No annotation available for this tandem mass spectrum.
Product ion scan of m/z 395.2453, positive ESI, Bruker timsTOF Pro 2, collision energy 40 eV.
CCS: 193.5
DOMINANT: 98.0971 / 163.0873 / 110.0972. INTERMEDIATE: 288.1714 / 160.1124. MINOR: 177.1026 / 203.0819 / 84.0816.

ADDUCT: [M+H]+
FORMULA: C23H30N4O2
GROUPS: amide, tertiary amine, aniline nitrogen, benzene ring, piperidine
SMILES: CNC(=O)c1cccc(NC(=O)C(C)N2CCC(N(C)c3ccccc3)CC2)c1
